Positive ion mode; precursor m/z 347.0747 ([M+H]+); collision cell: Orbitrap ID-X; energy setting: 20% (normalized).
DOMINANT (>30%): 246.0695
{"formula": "C14H14N6OS2", "smiles": "Cn1c(Cc2ccccc2)nnc1SCC(=O)Nc1nncs1"}
